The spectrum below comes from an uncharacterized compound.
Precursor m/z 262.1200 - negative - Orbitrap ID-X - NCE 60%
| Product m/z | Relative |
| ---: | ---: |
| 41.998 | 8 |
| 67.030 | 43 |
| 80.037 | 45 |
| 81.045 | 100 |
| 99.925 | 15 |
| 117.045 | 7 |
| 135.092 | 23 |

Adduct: [M-H]-
Formula: C13H17N3O3
Smiles: Cn1cncc1C1C(C(=O)O)CCC(=O)N1C1CC1
